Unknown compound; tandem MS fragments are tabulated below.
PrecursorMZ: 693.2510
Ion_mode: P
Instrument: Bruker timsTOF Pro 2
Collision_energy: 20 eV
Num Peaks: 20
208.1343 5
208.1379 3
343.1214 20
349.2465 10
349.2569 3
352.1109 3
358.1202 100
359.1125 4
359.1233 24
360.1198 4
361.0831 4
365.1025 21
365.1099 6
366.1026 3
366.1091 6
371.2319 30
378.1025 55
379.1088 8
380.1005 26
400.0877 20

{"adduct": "[2M+Na]+", "formula": "C16H21N3O3S", "smiles": "CC(NS(=O)(=O)c1cccc(C#N)c1)C(=O)N1CCCCC1C"}
